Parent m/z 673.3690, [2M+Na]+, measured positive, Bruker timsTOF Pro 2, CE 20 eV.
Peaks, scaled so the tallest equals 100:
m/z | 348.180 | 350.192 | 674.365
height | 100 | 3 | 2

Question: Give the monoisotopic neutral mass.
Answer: 325.1903
Question: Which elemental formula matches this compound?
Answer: C18H23N5O
Question: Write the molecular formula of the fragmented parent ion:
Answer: C36H46N10NaO2+
